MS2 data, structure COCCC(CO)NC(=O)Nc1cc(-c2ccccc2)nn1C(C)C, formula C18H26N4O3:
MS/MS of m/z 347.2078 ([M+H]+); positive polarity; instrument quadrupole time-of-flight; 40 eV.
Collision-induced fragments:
186.0669 100
160.0879 58
228.1136 6
143.0613 3
118.0659 3
202.1347 3
120.1025 2
Ion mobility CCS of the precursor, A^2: 190.0
